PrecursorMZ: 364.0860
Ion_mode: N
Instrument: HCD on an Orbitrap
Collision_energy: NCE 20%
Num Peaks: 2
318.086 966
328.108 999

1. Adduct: [M+Cl]-
2. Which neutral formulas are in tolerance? C12H17ClFN7O (-0.4 ppm), C20H15N3O2 (+0.5 ppm), C14H21Cl2N5 (-2.4 ppm), C12H19N5O4S (+2.5 ppm); 28 CHNOPSFCl formulas within 5 ppm
3. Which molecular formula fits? C20H15N3O2
4. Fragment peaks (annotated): 328.108 C20H14N3O2-
5. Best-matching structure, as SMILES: o1nc(-c2ccccn2)cc1NC(=O)Cc1cccc2ccccc12
6. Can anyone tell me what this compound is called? 2-(NAPHTHALEN-1-YL)-N-[3-(PYRIDIN-2-YL)-1,2-OXAZOL-5-YL]ACETAMIDE
